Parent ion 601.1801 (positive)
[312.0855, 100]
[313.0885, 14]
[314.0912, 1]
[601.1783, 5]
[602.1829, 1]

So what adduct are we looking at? [2M+Na]+. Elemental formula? C15H15NO5. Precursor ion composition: C30H30N2NaO10+. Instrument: Bruker timsTOF Pro 2. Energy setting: 20 eV. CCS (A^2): 227.0.
